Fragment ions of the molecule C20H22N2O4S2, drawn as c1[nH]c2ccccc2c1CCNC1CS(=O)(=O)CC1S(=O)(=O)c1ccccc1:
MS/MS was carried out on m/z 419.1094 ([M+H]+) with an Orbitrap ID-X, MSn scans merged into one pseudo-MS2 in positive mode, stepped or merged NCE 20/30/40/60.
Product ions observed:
above 30% of base peak: 144.0806
5-30%: 115.0542,117.0698,143.0730,91.0542,132.0805,117.0573,89.0385
